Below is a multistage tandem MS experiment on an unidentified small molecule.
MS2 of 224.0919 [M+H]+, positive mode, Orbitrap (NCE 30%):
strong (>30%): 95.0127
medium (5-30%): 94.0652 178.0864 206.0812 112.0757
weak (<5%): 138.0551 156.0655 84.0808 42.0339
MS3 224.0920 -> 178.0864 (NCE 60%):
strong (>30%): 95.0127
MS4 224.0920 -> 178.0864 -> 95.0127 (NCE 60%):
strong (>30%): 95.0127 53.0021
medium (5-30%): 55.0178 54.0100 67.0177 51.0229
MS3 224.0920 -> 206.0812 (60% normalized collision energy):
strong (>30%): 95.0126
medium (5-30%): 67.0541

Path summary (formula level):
C11H14NO4+ -(CH2O2)-> C10H12NO2+ -(C5H9N)-> C5H3O2+
C11H14NO4+ -(H2O)-> C11H12NO3+
1. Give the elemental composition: C11H13NO4
2. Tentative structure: c1coc(C(=O)N2CCCC(C(=O)O)C2)c1
